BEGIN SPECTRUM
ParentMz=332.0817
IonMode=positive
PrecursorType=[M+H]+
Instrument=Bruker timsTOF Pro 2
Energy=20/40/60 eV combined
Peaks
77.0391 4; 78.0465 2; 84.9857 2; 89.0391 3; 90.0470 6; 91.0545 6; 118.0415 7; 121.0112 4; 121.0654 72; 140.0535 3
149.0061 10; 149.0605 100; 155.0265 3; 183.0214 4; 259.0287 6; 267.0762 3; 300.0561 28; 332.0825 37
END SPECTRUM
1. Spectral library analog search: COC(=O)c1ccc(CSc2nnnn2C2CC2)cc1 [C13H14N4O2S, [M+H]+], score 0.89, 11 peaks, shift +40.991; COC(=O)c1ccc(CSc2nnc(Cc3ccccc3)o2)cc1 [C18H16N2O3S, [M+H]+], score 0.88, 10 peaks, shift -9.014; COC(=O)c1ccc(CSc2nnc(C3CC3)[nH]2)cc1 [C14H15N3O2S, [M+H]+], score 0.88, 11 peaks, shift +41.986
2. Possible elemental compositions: C14H13N5O3S (+1.6 ppm), C9H20Cl2N5O2P (+3.8 ppm), C13H18Cl2F3NO (+8.1 ppm); 76 CHNOPSFCl formulas within 10 ppm
3. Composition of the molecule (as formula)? C14H13N5O3S
4. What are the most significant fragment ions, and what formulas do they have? 300.0561 C13H10N5O2S+, 149.0605 C9H9O2+, 121.0654 C8H9O+
5. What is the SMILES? COC(=O)c1ccc(CSc2nnc3nc(O)c(C)nn23)cc1
